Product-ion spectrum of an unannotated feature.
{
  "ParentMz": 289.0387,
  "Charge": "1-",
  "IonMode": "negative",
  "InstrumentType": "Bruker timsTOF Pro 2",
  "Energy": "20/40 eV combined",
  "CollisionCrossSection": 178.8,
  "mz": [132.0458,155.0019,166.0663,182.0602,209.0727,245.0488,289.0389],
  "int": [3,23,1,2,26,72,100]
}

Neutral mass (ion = [M-H]-): 289.0387 + 1.0073 = 290.0460 Da.
Taking C14H11ClN2O3 from the 61 candidates at 10 ppm (+0.5 ppm error, RDBE 10).
So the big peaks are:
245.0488 C13H10ClN2O-, loss of carbon dioxide (CO2)
209.0727 C13H9N2O-, loss of CHClO2
155.0019 C6H4ClN2O-, loss of C8H6O2
With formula C14H11ClN2O3, the structure that explains the spectrum is O=C(O)c1cccc(CNC(=O)c2ccc(Cl)cn2)c1.
